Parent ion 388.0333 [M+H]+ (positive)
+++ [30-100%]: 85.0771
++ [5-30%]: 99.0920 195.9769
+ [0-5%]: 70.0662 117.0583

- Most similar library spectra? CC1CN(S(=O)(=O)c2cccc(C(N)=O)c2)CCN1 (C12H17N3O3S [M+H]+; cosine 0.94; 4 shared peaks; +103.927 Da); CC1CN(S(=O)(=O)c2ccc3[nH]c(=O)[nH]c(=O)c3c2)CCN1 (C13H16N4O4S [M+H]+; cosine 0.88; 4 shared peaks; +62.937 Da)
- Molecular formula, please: C14H18BrN3O3S
- Formula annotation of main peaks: 195.9769 C8H7BrN+; 99.0920 C5H11N2+; 85.0771 C4H9N2+
- Candidate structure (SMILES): C1CN(S(=O)(=O)c2cc3c(cc2Br)CCC(=O)N3)CC(C)N1
- Which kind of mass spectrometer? Bruker timsTOF Pro 2
- Which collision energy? 60 eV
- Collision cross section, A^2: 182.2
